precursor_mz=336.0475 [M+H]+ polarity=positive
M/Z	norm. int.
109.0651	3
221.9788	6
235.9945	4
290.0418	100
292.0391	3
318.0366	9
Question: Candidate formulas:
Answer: C13H15ClFNO4S (+2.4 ppm), C9H13F4N3O2S2 (+5.1 ppm), C10H9N9OS2 (+9.2 ppm); 95 CHNOPSFCl formulas within 10 ppm
Question: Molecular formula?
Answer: C13H15ClFNO4S
Question: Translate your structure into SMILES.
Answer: CC1CCC(C(=O)O)CN1S(=O)(=O)c1cccc(Cl)c1F
Question: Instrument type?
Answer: Bruker timsTOF Pro 2
Question: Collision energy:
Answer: 20 eV
Question: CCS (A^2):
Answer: 163.4
